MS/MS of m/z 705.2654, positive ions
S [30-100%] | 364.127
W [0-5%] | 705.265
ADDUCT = [2M+Na]+
NEUTRAL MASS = 341.1376
FORMULA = C18H19N3O4
INSTRUMENT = Bruker timsTOF Pro 2
COLLISION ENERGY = 20 eV
CCS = 252.8
